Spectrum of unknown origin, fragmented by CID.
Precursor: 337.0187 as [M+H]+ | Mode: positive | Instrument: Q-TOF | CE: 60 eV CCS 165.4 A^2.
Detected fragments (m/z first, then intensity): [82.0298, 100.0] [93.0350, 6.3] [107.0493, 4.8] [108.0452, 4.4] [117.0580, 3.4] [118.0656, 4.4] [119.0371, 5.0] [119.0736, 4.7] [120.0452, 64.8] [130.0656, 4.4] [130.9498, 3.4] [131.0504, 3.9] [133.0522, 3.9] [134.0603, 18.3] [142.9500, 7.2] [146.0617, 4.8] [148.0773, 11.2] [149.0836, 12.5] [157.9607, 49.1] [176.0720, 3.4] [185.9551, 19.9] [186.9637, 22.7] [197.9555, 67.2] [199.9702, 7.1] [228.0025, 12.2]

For [M+H]+ the neutral molecule weighs 337.0187 - 1.0073 = 336.0114.
The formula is C14H13BrN2O3 (+1.4 ppm, RDBE 9).
Key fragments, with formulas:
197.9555 C7H5BrNO+, loss of C7H9NO2
186.9637 C6H6BrNO+, loss of C8H8NO2
185.9551 C6H5BrNO+, loss of C8H9NO2
157.9607 C5H5BrN+, loss of C9H9NO3
82.0298 C4H4NO+, loss of C10H10BrNO2
Substructures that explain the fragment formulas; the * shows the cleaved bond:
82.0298 *Cc1ccon1
With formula C14H13BrN2O3, the structure that explains the spectrum is CC1CN(C(=O)Cc2ccon2)c2cc(Br)ccc2O1.
